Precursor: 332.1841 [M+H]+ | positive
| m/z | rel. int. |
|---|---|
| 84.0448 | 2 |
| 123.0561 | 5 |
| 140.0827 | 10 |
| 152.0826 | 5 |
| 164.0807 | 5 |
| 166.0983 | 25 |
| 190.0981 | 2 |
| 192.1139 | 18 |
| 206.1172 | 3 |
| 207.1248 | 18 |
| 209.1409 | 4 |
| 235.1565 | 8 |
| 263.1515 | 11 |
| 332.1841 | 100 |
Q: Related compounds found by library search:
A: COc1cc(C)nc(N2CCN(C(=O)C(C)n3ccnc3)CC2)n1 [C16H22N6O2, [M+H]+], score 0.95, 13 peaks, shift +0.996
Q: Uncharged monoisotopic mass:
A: 331.1757
Q: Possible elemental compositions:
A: C9H27Cl2N9 (+0.5 ppm), C15H21N7O2 (+3.5 ppm), C23H22FN (+9.6 ppm); 29 CHNOPSFCl formulas within 10 ppm
Q: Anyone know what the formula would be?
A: C15H21N7O2
Q: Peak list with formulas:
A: 263.1515 C13H19N4O2+, 235.1565 C12H19N4O+, 207.1248 C10H15N4O+, 192.1139 C10H14N3O+, 166.0983 C8H12N3O+, 152.0826 C7H10N3O+, 140.0827 C6H10N3O+, 123.0561 C6H7N2O+
Q: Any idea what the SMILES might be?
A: COc1cc(C)nc(N2CCN(C(=O)C(C)n3cncn3)CC2)n1
Q: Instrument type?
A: Bruker timsTOF Pro 2
Q: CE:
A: 20/40/60 eV combined
Q: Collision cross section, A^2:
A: 168.4
